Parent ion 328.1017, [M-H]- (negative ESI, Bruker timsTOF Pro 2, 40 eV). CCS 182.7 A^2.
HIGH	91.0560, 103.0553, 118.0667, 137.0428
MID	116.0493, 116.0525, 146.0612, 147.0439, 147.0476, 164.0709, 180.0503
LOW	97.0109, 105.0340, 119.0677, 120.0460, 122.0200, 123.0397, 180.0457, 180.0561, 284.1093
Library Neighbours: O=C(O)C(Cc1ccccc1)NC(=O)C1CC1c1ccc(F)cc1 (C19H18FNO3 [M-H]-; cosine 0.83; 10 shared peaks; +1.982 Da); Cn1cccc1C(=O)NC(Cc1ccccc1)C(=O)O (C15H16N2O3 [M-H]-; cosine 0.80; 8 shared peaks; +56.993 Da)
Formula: C18H19NO3S
Precursor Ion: C18H18NO3S-
Fragments: 164.0709 C9H10NO2-, 147.0439 C9H7O2-, 146.0612 C9H8NO-, 137.0428 C8H9S-, 118.0667 C8H8N-, 116.0493 C8H6N-, 103.0553 C8H7-, 91.0560 C7H7-
Smiles: Cc1ccsc1C1CC1C(=O)NC(Cc1ccccc1)C(=O)O
